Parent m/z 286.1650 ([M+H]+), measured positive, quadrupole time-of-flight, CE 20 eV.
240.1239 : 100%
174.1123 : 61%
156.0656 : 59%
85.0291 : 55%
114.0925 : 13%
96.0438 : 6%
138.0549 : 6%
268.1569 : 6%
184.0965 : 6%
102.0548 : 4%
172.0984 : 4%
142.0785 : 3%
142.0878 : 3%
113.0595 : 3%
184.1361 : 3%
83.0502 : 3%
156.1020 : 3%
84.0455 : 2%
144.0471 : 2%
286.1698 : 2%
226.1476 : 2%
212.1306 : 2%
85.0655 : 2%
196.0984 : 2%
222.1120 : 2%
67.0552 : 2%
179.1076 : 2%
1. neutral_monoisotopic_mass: 285.1576
2. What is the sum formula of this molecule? C14H23NO5
3. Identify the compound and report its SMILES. CCOC1CC1C(=O)N(CCC(=O)O)C1CCOCC1
